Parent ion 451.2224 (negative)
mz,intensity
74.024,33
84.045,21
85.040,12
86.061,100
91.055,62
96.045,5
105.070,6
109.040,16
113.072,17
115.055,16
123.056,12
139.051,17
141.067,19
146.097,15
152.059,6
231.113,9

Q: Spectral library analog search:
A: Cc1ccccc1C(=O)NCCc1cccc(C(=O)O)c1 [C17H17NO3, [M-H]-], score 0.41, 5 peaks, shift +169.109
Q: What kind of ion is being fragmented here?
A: [M-H]-
Q: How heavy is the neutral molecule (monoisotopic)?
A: 452.2311
Q: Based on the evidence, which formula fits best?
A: C26H32N2O5
Q: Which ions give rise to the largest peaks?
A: 141.067 C6H9N2O2-, 91.055 C7H7-, 86.061 C4H8NO-, 84.045 C4H6NO-, 74.024 C2H4NO2-
Q: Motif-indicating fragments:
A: 74.024 = glycinate
Q: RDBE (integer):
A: 12
Q: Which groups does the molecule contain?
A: carboxylic acid, ester, amide, secondary amine, benzene ring
Q: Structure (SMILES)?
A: CCOC(=O)C(CCc1ccccc1)NC(C)C(=O)N(CC(=O)O)C1Cc2ccccc2C1
Q: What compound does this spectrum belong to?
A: Delapril
Q: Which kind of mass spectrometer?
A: Orbitrap ID-X
Q: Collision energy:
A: NCE 60%
